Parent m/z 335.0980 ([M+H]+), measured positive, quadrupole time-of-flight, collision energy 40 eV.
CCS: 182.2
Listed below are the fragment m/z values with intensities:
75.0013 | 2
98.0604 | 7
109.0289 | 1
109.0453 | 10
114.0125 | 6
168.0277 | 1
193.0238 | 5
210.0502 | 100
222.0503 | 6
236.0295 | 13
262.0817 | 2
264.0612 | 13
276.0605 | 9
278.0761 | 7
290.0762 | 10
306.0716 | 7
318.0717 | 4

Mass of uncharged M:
334.0900
Precursor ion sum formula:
C15H16FN4O2S+
Propose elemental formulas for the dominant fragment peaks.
290.0762 C14H13FN3OS+, 264.0612 C12H11FN3OS+, 236.0295 C10H7FN3OS+, 210.0502 C9H9FN3S+, 109.0453 C7H6F+
What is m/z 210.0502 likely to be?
C9H9FN3S+
Which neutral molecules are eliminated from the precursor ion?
CH3NO (formamide (or NH3 + CO)) to 290.0762
Marker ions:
109.0453 = fluorobenzyl
Molecular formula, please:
C15H15FN4O2S
In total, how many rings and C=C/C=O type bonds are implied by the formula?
10
Functional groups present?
amide, lactam, benzene ring, aryl fluoride
SMILES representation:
C1NC(=O)CCC1C(=O)Nc1nnc(Cc2ccc(F)cc2)s1
